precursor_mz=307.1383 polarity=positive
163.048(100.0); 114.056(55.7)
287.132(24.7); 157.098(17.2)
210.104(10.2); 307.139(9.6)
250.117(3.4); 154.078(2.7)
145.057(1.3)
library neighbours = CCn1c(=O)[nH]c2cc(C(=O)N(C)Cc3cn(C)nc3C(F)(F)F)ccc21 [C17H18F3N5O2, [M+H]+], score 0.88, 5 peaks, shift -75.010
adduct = [M+H]+
neutral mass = 306.1304
formula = C12H17F3N4O2
fragments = 287.132 C12H17F2N4O2+; 163.048 C6H6F3N2+; 157.098 C7H13N2O2+; 114.056 C5H8NO2+
smiles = c1(C(F)(F)F)nn(C)cc1CN(C)C(=O)N1CCOCC1
instrument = Bruker timsTOF Pro 2
collision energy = 20 eV
ccs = 161.5
